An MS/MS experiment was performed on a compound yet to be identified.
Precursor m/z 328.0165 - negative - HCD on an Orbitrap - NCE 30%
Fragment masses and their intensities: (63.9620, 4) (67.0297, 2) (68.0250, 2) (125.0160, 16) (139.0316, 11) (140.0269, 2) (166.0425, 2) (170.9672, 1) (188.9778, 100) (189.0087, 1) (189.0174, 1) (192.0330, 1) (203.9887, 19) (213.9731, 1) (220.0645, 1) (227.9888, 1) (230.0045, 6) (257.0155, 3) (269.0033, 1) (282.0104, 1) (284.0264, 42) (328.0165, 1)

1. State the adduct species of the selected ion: [M-H]-
2. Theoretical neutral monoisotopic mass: 329.0237
3. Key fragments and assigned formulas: 284.0264 C11H11ClN3O2S-, 203.9887 C7H7ClNO2S-, 188.9778 C7H6ClO2S-, 125.0160 C7H6Cl-, 63.9620 O2S-
4. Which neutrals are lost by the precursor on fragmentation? CO2 (carbon dioxide) to 284.0264
5. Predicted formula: C12H12ClN3O4S
6. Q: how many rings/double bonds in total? 8
7. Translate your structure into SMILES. Cc1cc(Cl)ccc1S(=O)(=O)Nc1cnn(CC(=O)O)c1
